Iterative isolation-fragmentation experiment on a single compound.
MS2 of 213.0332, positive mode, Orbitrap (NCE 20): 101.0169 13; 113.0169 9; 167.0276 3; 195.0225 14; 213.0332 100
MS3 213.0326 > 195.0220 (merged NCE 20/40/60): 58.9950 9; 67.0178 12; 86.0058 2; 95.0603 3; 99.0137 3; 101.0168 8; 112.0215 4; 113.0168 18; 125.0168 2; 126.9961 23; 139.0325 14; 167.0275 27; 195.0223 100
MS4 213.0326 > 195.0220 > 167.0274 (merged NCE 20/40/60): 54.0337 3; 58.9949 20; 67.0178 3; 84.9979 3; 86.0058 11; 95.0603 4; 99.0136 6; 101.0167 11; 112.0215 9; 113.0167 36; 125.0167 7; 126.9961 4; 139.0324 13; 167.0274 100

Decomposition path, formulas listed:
C8H9N2O3S+ -(H2O)-> C8H7N2O2S+ -(CO)-> C7H7N2OS+
ADDUCT	[M+H]+
FORMULA	C8H8N2O3S
SMILES	O=C(O)C1CC(=O)N(c2nccs2)C1
